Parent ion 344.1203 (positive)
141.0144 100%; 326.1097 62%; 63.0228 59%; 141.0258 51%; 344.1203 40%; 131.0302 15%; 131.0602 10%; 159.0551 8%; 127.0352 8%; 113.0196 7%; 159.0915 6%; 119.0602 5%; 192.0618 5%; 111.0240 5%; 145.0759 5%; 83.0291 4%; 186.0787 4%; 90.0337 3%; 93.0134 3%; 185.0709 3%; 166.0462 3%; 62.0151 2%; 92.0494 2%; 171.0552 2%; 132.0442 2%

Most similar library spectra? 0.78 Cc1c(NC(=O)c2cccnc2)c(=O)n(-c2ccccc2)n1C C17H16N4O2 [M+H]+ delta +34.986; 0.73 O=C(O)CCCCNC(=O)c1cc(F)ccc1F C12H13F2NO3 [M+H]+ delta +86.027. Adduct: [M+H]+. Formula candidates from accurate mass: C8H13F4N9O2 (+0.6 ppm), C18H15F2N3O2 (-0.6 ppm), C19H19FNO2P (-2.1 ppm), C14H27Cl2NO2S (-2.7 ppm); 38 CHNOPSFCl formulas within 5 ppm. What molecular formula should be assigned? C18H15F2N3O2. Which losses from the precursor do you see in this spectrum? H2O (water) to 326.1097. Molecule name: N-(1,5-dimethyl-3-oxo-2-phenyl-2,3-dihydro-1H-pyrazol-4-yl)-3,5-difluorobenzamide. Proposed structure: c1(-n2c(=O)c(NC(=O)c3cc(F)cc(F)c3)c(C)n2C)ccccc1. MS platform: Orbitrap ID-X, MSn scans merged into one pseudo-MS2. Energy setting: stepped or merged NCE 20/30/40/60.
